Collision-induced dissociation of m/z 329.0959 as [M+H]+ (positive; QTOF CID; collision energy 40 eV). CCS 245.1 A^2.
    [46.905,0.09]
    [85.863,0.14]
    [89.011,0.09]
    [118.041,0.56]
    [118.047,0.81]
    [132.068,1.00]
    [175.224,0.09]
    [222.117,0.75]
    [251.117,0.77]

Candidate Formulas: C17H16N2O3S (+1.4 ppm), C15H18F2N2S2 (+2.1 ppm), C17H19ClF2S (+6.8 ppm), C11H21ClN2O5S (+8.1 ppm), C14H20N2O3S2 (-8.9 ppm); 77 CHNOPSFCl formulas within 10 ppm
Formula: C17H16N2O3S
Fragments: 251.117 C16H15N2O+; 132.068 C8H8N2+; 118.041 C8H6O+
Rdbe: 11
Groups: amide, sulfone, benzene ring, indole
Smiles: O=S(C)(=O)Cc1ccc(C(=O)Nc2ccc3[nH]ccc3c2)cc1
